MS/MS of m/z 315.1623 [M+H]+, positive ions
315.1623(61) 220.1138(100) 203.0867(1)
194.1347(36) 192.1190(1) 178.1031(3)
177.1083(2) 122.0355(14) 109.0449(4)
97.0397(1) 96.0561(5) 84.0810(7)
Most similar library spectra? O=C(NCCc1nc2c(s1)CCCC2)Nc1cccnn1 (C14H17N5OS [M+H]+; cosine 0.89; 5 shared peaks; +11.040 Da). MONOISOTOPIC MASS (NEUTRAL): 314.1543. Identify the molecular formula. C17H19FN4O. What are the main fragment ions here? 220.1138 C13H15FNO+; 194.1347 C12H17FN+; 122.0355 C5H4N3O+; 96.0561 C4H6N3+; 84.0810 C5H10N+. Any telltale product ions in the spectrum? 109.0449 = fluorobenzyl. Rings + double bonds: 10. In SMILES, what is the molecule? CC1(Cc2ccc(F)cc2)CCCN1C(=O)Nc1ccnnc1. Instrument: Bruker timsTOF Pro 2. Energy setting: 20 eV. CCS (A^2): 169.7.
